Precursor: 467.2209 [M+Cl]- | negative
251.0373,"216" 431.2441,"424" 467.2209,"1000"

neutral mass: 432.2525
formula: C26H32N4O2
fragments: 431.2441 C26H31N4O2-
neutral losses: ClH (hydrogen chloride) to 431.2441
smiles: Cc1cc(C)cc(NC(=O)CN2CCC(C(=O)NCCc3c[nH]c4ccccc34)CC2)c1
instrument: Orbitrap ID-X
collision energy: stepped or merged NCE 15/20/60
